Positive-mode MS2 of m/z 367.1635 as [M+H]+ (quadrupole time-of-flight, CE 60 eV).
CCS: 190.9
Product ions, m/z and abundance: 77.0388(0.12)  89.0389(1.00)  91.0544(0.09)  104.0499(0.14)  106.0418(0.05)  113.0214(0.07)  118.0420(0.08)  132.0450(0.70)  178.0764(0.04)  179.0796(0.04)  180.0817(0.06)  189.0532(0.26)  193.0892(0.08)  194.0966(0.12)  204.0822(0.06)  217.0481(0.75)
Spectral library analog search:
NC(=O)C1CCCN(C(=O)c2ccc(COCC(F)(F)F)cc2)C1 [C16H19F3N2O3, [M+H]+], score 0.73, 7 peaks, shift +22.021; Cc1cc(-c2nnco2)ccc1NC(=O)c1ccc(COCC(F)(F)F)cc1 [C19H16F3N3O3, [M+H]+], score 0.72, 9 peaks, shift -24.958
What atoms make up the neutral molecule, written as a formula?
C19H21F3N2O2
Any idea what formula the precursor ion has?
C19H22F3N2O2+
Structure, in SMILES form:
CN(C)Cc1ccccc1NC(=O)c1ccc(COCC(F)(F)F)cc1
